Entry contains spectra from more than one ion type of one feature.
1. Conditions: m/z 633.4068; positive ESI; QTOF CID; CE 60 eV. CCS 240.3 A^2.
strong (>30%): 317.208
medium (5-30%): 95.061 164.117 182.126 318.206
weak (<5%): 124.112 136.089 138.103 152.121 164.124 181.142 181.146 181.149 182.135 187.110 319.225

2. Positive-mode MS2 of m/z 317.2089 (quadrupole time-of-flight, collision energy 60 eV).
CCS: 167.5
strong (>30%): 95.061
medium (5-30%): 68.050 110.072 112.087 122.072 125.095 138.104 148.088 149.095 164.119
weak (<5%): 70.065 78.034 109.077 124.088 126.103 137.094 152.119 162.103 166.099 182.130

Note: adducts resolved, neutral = 316.1998 from 633.4068 as [2M+H]+, 316.2016 from 317.2089 as [M+H]+.
- State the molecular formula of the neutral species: C16H24N6O
- Major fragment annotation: from the [2M+H]+ precursor, 317.208 C16H25N6O+, 164.117 C9H14N3+, 138.103 C7H12N3+, 136.089 C7H10N3+, 95.061 C5H7N2+
- Name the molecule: 3-(1-methyl-1H-pyrazol-4-yl)-N-[3-(propan-2-yl)-5H,6H,7H,8H-[1,2,4]triazolo[4,3-a]pyridin-6-yl]propanamide
- Proposed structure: CC(C)c1nnc2n1CC(NC(=O)CCc1cnn(C)c1)CC2
